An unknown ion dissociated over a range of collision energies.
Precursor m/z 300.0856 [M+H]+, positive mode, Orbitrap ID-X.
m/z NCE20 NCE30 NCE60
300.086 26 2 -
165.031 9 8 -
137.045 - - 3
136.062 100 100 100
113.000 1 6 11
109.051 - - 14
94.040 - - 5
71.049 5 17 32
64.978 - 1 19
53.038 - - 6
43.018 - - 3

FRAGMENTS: 136.062 C5H6N5+; 113.000 CH6O4P+; 71.049 C4H7O+; 64.978 H2O2P+
FORMULA: C10H14N5O4P
CLASS: Imidazopyrimidines / Purines and purine derivatives
SMILES: n1cn(CC2(OCP(=O)(O)O)CC2)c2nc(N)ncc12
NAME: Besifovir
